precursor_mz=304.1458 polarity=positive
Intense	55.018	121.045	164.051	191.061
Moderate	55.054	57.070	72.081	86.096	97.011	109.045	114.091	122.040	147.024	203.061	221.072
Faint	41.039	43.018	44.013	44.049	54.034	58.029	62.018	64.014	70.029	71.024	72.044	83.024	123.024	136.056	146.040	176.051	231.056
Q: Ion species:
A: [M+H]+
Q: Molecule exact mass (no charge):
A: 303.1383
Q: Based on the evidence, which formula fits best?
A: C16H18FN3O2
Q: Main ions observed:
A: 191.061 C10H8FN2O+, 57.070 C4H9+, 55.018 C3H3O+
Q: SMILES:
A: CC(C)CNC(=O)Cn1cnc(-c2ccc(F)cc2)cc1=O
Q: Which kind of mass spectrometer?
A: Orbitrap ID-X
Q: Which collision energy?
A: NCE 60
